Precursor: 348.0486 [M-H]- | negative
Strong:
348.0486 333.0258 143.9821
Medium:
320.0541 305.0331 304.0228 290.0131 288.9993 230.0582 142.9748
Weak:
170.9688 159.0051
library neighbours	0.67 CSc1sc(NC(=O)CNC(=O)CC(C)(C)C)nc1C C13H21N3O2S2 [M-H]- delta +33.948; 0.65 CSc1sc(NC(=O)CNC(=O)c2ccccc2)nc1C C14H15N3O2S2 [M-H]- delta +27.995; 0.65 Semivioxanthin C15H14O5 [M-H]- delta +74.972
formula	C15H15N3O3S2
neutral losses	CH3 (a methyl radical) to 333.0258, CO (carbon monoxide) to 320.0541
smiles	CSc1sc(NC(=O)c2cccc3c2OC(C)C(=O)N3)nc1C
name	2-methyl-N-[4-methyl-5-(methylsulfanyl)-1,3-thiazol-2-yl]-3-oxo-3,4-dihydro-2H-1,4-benzoxazine-8-carboxamide
instrument	Bruker timsTOF Pro 2
collision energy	20/40/60 eV combined
ccs	184.5
